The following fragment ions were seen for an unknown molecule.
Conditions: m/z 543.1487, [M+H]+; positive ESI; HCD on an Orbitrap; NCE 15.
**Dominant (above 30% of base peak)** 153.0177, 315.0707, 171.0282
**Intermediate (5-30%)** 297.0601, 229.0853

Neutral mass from [M+H]+: 543.1487 - 1.0073 = 542.1414 Da.
My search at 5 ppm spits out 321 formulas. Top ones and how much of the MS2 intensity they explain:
C21H27N4O11P +0.1 ppm, 100%
C22H26F4O11 +0.6 ppm, 100%
C27H26O12 -1.8 ppm, 100%
Parsimony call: C27H26O12 (-1.8 ppm, RDBE 15) beats C22H26F4O11, which covers the fragments equally but needs more heteroatom kinds.
How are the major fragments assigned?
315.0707 C13H15O9+, loss of C14H12O3
297.0601 C13H13O8+, loss of C14H14O4
229.0853 C14H13O3+, loss of C13H14O9
171.0282 C7H7O5+, loss of C20H20O7
153.0177 C7H5O4+, loss of C20H22O8
Predicted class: Stilbenes
Anyone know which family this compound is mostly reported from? Polygonaceae
The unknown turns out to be Resveratrol 4'-(6-galloylglucoside); its formula is C27H26O12 and its SMILES is O=C(OCC1OC(Oc2ccc(C=Cc3cc(O)cc(O)c3)cc2)C(O)C(O)C1O)c1cc(O)c(O)c(O)c1.
